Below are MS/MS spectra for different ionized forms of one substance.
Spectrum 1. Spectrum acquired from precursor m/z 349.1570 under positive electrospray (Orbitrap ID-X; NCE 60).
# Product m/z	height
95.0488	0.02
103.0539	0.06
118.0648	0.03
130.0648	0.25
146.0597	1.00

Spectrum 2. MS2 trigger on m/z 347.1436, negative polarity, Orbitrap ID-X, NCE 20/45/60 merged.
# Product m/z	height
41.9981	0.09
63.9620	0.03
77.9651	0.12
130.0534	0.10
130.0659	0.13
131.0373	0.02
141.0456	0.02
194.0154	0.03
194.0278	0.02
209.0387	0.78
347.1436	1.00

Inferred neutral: 348.1497 from 349.1570 as [M+H]+, 348.1509 from 347.1436 as [M-H]-
Deduce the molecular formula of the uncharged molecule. C18H24N2O3S. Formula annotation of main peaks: from the [M-H]- precursor, 209.0387 C9H9N2O2S-, 194.0154 C8H6N2O2S-, 130.0659 C9H8N-, 77.9651 NO2S-, 41.9981 CNO-. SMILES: Cn1cc(S(=O)(=O)NC(=O)CCCC2CCCC2)c2ccccc21.
